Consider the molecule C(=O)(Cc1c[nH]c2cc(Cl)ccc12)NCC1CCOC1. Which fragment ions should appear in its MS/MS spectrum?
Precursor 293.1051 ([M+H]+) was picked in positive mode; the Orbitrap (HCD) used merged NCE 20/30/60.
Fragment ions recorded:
67.054; 4
85.065; 3
102.091; 29
128.049; 7
129.057; 3
146.060; 3
164.026; 100
293.105; 32
